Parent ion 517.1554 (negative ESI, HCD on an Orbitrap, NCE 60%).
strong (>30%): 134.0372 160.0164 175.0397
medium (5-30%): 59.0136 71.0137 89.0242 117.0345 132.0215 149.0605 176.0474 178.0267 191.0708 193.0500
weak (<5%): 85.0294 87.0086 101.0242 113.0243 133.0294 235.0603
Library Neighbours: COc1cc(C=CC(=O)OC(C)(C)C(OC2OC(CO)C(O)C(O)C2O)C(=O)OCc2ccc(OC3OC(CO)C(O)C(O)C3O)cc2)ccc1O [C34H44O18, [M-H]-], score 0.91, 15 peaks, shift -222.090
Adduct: [M-H]-
Formula: C22H30O14
Fragments: 193.0500 C10H9O4-; 175.0397 C10H7O3-; 160.0164 C9H4O3-; 134.0372 C8H6O2-; 59.0136 C2H3O2-
Diagnostic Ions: 59.0136 = acetate or sugar cross-ring ion
Class: Hydroxycinnamic acids and derivatives
Np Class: Shikimates and Phenylpropanoids / Phenylpropanoids (C6-C3)
Smiles: COc1cc(C=CC(=O)OCC2OC(OC3(CO)OC(CO)C(O)C3O)C(O)C(O)C2O)ccc1O
Name: Arillatose B
Reported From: Beta vulgaris
